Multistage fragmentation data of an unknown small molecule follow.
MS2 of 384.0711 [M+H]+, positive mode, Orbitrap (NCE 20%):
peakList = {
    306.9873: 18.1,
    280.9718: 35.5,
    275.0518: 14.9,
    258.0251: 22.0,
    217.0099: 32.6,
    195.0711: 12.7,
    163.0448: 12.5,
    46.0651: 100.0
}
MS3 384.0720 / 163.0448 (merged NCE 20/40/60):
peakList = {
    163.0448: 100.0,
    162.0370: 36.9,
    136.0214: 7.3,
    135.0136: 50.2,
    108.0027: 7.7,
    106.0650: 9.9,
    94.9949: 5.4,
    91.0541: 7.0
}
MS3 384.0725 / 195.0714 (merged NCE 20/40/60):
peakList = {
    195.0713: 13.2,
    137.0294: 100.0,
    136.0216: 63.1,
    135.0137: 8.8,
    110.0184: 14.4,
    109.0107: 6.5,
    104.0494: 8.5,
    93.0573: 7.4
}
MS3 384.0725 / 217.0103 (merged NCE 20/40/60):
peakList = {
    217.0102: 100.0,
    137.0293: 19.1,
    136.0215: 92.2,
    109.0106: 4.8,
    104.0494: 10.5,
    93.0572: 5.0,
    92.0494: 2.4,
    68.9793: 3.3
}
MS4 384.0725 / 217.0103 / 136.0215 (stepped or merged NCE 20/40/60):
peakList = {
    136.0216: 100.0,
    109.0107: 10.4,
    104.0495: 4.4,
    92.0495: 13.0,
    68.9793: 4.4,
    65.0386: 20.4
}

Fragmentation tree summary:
C12H22N3O5S3+, minus C5H13NO3S gives C7H9N2O2S2+, minus H3NO2S gives C7H6NS+
- What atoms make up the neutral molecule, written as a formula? C12H21N3O5S3
- What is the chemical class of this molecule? Organoheterocyclic compounds / Thienothiazines
- Annotated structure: CCNC1CN(CCCOC)S(=O)(=O)c2sc(S(N)(=O)=O)cc21
- Give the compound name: Brinzolamide
